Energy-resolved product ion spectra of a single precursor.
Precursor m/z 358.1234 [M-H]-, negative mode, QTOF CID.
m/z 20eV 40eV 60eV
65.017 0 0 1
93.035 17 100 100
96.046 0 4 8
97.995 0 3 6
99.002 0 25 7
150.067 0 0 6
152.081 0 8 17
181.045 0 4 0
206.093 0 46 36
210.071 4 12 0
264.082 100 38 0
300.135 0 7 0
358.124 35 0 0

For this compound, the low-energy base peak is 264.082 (C12H14N3O2S-) and the high-energy base peak is 93.035 (C6H5O-).
FRAGMENTS: 264.082 C12H14N3O2S-; 210.071 C9H12N3OS-; 99.002 C3H3N2S-; 93.035 C6H5O-
FORMULA: C18H21N3O3S
SMILES: O=C(Nc1nccs1)C1CCCN(C(=O)CCOc2ccccc2)C1
